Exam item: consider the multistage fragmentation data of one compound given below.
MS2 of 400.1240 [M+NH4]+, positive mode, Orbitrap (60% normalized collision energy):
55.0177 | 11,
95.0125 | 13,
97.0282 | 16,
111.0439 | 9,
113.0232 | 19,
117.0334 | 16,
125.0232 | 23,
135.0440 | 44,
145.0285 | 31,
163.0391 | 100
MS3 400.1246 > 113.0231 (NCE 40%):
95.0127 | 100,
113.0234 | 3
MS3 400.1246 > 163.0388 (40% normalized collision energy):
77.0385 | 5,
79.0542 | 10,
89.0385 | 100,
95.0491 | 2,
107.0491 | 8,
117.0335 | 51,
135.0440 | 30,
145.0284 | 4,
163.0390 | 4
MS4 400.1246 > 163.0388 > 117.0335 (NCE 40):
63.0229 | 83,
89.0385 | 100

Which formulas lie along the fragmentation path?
C17H22NO10+ -(C12H17NO7)-> C5H5O3+
C17H22NO10+ -(C8H15NO7)-> C9H7O3+ -(CH2O2)-> C8H5O+
- Elemental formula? C17H18O10
- Structure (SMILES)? O=C(C=Cc1ccc(O)c(O)c1)OC1C(O)C=C(C(=O)O)OC1C(O)CO
